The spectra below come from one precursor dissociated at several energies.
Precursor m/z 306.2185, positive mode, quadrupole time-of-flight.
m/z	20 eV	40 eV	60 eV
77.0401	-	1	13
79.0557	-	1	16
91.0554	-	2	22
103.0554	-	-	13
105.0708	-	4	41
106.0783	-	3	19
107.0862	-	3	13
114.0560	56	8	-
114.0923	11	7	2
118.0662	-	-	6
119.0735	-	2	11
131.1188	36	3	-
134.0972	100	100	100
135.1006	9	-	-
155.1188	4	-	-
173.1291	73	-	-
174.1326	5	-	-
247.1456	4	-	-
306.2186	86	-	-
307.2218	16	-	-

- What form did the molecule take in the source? [M+H]+
- Elemental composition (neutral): C17H27N3O2
- Report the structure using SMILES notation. c1c(C)cc(NCCC(=O)NCCC(=O)NC(C)C)cc1C
- Identity: 3-[(3,5-dimethylphenyl)amino]-N-{2-[(propan-2-yl)carbamoyl]ethyl}propanamide
